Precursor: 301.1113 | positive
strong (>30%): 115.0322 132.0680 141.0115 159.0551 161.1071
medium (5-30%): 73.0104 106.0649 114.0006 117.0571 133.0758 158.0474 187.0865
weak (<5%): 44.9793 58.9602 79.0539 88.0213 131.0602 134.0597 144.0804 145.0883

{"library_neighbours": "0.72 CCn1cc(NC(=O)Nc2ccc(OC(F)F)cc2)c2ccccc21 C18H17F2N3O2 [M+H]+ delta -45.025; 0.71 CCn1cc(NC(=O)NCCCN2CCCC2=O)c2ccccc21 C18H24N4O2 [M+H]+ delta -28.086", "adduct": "[M+H]+", "neutral_mass": "300.1045", "candidate_formulas": "C14H18ClFN2O2 (-0.2 ppm), C15H16N4OS (-1.5 ppm), C17H17ClN2O (+3.6 ppm), C11H19ClF2N2O3 (-4.0 ppm); 19 CHNOPSFCl formulas within 5 ppm", "formula": "C15H16N4OS", "smiles": "CCn1cc(NC(=O)Nc2nc(C)cs2)c2ccccc21", "instrument": "Orbitrap ID-X", "collision_energy": "NCE 60%"}
